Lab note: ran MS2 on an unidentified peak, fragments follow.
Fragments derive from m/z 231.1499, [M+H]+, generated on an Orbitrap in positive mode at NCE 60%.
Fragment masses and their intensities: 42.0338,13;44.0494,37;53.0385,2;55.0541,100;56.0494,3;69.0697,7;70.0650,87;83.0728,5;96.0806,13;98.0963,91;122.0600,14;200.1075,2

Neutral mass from [M+H]+: 231.1499 - 1.0073 = 230.1426 Da.
Tolerance 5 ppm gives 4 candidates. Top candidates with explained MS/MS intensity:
C11H19FN2O2 -1.9 ppm, 96%
C14H18N2O +3.1 ppm, 100%
C12H23O2P -4.1 ppm, 29%
C14H18N2O explains the most fragment signal, so it is taken as the formula (+3.1 ppm, 7 rings plus double bonds).
Working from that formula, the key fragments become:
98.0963 C6H12N+, loss of C8H7NO
96.0806 C6H10N+, loss of C8H9NO
70.0650 C4H8N+, loss of C10H11NO
55.0541 C4H7+, loss of C10H12N2O
44.0494 C2H6N+, loss of C12H13NO
Candidate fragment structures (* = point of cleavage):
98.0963 *C1CCN(C)CC1
96.0806 *C1CCN(C)CC1
Formula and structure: C14H18N2O; CN1CCC(c2c[nH]c3ccc(O)cc23)CC1
Class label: Organoheterocyclic compounds > Indoles and derivatives > Hydroxyindoles
